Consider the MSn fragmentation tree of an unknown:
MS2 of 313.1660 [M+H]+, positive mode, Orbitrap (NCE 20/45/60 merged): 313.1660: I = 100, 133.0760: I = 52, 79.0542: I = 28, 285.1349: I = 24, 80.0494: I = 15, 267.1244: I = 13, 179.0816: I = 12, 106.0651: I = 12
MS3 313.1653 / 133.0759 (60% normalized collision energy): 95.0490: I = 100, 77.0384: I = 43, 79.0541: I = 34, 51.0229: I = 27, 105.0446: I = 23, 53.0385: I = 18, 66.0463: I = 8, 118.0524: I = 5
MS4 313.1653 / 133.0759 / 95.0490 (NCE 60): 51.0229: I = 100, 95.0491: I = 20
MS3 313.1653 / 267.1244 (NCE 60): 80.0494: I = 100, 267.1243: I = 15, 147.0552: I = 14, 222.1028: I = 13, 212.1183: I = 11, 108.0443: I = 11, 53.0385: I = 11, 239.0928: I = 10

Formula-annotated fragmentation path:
C17H21N4O2+, minus C9H12N2O2 gives C8H9N2+
C17H21N4O2+, minus C2H6O gives C15H15N4O+
Predicted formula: C17H20N4O2
Give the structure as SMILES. CCOc1cc(CNC(=O)c2ncnc3c2CCCC3)ccn1
